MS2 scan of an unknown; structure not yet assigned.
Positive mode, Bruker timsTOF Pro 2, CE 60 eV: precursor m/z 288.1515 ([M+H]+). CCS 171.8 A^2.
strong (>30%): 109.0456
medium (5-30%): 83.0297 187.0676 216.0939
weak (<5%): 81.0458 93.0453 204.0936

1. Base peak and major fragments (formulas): 216.0939 C12H11FN3+, 204.0936 C11H11FN3+, 187.0676 C11H8FN2+, 109.0456 C7H6F+
2. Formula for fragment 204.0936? C11H11FN3+
3. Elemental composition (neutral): C16H18FN3O
4. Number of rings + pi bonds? 9
5. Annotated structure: OCCC1CN(c2ccnc(Cc3ccc(F)cc3)n2)C1
